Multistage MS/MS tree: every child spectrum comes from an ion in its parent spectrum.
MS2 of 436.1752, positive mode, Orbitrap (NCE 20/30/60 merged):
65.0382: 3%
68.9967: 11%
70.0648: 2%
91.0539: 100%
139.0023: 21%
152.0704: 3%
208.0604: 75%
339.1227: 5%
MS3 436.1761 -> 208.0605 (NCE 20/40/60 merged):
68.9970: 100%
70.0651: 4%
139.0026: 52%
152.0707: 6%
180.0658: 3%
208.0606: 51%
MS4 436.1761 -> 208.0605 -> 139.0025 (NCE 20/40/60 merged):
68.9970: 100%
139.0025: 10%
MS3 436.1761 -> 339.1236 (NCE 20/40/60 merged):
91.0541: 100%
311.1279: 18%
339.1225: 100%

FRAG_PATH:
C25H26NO6+ -(C15H16O2)-> C10H10NO4+ -(C4H7N)-> C6H3O4+
Which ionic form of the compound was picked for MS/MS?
[M+H]+
Give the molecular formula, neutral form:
C25H25NO6
SMILES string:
COc1ccc(C2CCCN2C(=O)c2cc(=O)c(OCc3ccccc3)co2)c(OC)c1
